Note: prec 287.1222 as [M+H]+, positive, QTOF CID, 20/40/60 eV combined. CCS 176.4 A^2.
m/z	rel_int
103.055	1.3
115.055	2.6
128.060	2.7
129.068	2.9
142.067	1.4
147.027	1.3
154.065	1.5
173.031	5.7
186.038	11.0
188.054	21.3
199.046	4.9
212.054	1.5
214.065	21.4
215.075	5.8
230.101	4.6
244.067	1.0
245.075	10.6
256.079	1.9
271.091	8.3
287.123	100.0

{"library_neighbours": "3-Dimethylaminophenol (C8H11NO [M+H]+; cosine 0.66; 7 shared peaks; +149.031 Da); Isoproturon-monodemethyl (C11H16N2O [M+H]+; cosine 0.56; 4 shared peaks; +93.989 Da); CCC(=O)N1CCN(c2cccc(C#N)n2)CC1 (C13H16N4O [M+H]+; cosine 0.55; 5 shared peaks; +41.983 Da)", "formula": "C16H18N2OS", "neutral_losses": "C3H6 (propene) to 245.075", "rdbe": "9", "smiles": "CNC(=O)c1cnc(C=Cc2ccc(C(C)C)cc2)s1"}
